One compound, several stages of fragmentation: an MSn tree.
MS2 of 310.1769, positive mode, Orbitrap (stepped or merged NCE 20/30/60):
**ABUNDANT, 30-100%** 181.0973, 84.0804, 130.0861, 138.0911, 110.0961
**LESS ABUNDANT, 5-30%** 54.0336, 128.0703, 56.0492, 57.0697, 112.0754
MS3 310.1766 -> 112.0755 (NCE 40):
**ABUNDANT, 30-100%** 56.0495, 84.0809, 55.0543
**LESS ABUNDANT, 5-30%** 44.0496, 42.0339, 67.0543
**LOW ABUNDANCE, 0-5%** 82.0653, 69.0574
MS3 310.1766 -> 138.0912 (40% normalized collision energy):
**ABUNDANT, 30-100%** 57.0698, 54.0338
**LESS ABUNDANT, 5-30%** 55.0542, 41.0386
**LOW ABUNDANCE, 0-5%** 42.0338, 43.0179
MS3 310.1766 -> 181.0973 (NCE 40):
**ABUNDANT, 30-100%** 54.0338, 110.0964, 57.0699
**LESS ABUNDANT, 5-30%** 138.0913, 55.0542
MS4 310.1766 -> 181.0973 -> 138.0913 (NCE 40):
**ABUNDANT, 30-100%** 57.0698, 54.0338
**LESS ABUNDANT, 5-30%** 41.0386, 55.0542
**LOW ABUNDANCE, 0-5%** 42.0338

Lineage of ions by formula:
C15H24N3O4+ -(C9H14N2O3)-> C6H10NO+
C15H24N3O4+ -(C7H12N2O3)-> C8H12NO+
C15H24N3O4+ -(C6H11NO2)-> C9H13N2O2+ -(CHNO)-> C8H12NO+
Which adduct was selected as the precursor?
[M+H]+
Proposed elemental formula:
C15H23N3O4
Structure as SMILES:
CC(C)(C)c1coc(CNC(=O)N2CCCC(C(=O)O)C2)n1
